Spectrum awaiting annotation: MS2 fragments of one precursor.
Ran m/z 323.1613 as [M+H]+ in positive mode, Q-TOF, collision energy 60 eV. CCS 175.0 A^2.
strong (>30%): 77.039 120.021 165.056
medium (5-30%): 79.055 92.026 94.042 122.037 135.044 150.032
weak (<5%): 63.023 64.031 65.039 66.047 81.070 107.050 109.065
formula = C16H22N2O5
smiles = COCC1(C(N)=O)CCCN1Cc1cc(OC)c2c(c1)OCO2
name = 1-[(7-methoxy-1,3-dioxaindan-5-yl)methyl]-2-(methoxymethyl)pyrrolidine-2-carboxamide
